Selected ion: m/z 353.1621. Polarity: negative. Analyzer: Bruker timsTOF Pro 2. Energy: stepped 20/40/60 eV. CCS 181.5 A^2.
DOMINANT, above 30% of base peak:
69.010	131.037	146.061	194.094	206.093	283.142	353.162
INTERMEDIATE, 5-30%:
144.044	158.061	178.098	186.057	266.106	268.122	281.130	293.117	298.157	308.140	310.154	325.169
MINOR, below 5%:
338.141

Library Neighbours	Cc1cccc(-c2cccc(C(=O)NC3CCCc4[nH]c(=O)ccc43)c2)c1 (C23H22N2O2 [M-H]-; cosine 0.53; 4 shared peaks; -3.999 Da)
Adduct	[M-H]-
Formula	C19H22N4O3
Neutral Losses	CH3NO (formamide (or NH3 + CO)) to 308.140
Smiles	COc1ccc2[nH]cc(CC(=O)N3CCCCCC3c3ncon3)c2c1
Name	2-(5-methoxy-1H-indol-3-yl)-1-[2-(1,2,4-oxadiazol-3-yl)azepan-1-yl]ethan-1-one
